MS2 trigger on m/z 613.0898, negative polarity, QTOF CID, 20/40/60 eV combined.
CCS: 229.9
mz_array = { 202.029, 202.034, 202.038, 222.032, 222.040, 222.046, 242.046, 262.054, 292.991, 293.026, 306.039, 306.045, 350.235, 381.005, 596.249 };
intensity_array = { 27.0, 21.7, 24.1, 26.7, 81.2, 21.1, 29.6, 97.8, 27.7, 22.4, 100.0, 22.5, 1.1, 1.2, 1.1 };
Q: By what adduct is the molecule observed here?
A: [2M-H]-
Q: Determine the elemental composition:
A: C12H12F3NO3S
Q: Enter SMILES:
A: FC(F)(F)C1(C(=O)O)CCN(C(=O)c2cscc2C)C1
Q: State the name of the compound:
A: 1-(4-methylthiophene-3-carbonyl)-3-(trifluoromethyl)pyrrolidine-3-carboxylic acid
